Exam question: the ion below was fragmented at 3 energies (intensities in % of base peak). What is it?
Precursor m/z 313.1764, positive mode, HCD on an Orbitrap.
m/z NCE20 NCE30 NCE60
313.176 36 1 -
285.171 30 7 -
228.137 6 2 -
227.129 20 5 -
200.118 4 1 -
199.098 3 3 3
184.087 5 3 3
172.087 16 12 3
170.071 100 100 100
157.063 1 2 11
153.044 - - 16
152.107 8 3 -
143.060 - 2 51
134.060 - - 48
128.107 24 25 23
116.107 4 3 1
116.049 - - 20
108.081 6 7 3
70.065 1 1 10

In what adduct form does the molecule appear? [M+H]+. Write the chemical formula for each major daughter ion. 128.107 C7H14NO+, 70.065 C4H8N+. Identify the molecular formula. C16H20N6O. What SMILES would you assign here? CC1CN(Cc2cn(-c3ccc4nc[nH]c4c3)nn2)CC(C)O1.
